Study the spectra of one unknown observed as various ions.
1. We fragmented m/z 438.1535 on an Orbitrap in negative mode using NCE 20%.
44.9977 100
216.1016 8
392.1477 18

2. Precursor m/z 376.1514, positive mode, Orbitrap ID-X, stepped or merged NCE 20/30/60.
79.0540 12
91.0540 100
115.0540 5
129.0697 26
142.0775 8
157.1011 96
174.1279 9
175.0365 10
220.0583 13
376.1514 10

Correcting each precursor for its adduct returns 393.1553 from 438.1535 as [M+HCOO]-, 393.1547 from 376.1514 as [M+H-H2O]+.
1. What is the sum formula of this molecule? C21H22F3NO3
2. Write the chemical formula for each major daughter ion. from the [M+H-H2O]+ precursor, 220.0583 C9H9F3NO2+, 157.1011 C12H13+, 129.0697 C10H9+, 91.0540 C7H7+, 79.0540 C6H7+
3. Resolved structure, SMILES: O=C(Cc1ccc(OC(F)(F)F)cc1)NC1CCC(O)(c2ccccc2)CC1
